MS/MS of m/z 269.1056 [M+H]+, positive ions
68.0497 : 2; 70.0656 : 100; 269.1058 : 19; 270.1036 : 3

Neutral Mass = 268.0979
Formula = C13H17ClN2O2
Fragments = 70.0656 C4H8N+
Diagnostic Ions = 70.0656 = pyrrolinium (proline/pyrrolidine immonium)
Groups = amide; secondary amine; benzene ring; pyrrolidine; aryl chloride
Smiles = O=C(NCCOc1cccc(Cl)c1)C1CCCN1
Instrument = Bruker timsTOF Pro 2
Collision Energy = 20/40/60 eV combined
Ccs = 156.5
